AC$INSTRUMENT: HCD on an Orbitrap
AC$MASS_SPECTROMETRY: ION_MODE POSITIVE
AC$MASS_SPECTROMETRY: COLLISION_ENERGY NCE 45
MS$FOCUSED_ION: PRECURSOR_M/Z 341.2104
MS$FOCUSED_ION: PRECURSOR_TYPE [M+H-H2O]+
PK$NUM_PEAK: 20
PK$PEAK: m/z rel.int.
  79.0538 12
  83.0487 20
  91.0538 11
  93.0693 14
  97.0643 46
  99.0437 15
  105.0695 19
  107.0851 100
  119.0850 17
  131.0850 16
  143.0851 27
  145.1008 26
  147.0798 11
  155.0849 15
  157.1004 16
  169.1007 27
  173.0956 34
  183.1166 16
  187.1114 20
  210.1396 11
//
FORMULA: C22H30O4
NAME: Canrenoic acid
SMILES: CC12CCC(=O)C=C1C=CC1C2CCC2(C)C1CCC2(O)CCC(=O)O
